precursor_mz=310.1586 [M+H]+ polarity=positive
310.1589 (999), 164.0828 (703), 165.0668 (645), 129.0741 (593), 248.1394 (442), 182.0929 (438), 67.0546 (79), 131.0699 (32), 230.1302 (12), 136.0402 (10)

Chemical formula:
C15H23N3O2S
Give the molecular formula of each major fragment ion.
165.0668 C8H9N2O2+; 164.0828 C8H10N3O+; 129.0741 C7H13S+
Groups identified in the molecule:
amide; thioether
Propose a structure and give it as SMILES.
CCSC1CCC(NC(=O)c2c(C)c(C)nn(C)c2=O)C1
MS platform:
Bruker timsTOF Pro 2
CE:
20 eV
CCS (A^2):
170.9
